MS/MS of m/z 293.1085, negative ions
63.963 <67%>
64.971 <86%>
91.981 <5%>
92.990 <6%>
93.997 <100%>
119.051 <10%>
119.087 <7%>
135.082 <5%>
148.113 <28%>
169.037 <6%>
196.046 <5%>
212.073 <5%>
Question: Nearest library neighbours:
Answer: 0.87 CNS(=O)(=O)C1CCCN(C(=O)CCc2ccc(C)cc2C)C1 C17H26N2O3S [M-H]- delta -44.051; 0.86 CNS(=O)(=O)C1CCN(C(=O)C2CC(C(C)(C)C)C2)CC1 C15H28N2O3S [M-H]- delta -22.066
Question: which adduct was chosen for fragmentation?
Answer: [M-H]-
Question: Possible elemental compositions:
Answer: C11H12F2N8 (+1.6 ppm), C13H18N4O2S (+2.5 ppm), C11H20FN2O4P (+4.4 ppm), C8H19ClN8S (+5.4 ppm); 32 CHNOPSFCl formulas within 10 ppm
Question: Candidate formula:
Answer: C13H18N4O2S
Question: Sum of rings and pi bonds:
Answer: 7
Question: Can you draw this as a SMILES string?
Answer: CC(C)c1cccc(S(=O)(=O)N(C)Cc2nnc[nH]2)c1
Question: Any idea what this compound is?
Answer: N-methyl-3-(propan-2-yl)-N-[(4H-1,2,4-triazol-3-yl)methyl]benzene-1-sulfonamide
Question: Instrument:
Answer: Bruker timsTOF Pro 2
Question: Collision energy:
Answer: 60 eV
Question: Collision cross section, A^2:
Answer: 164.5
